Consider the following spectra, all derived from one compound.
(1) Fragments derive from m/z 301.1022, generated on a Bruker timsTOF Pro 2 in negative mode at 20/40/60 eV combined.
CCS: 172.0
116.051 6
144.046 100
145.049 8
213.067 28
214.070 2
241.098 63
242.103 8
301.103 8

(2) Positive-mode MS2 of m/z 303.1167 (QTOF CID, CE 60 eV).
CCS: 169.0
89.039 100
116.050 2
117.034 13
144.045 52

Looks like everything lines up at 302.1095 from 301.1022 as [M-H]-; 302.1094 from 303.1167 as [M+H]+ neutral.
FORMULA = C16H18N2O2S
FRAGMENTS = from the [M+H]+ precursor, 144.045 C9H6NO+
NAME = 3-(2,2-dimethylthiomorpholine-4-carbonyl)-1,2-dihydroisoquinolin-1-one
SMILES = c1(C(=O)N2CCSC(C)(C)C2)cc2ccccc2c(=O)[nH]1
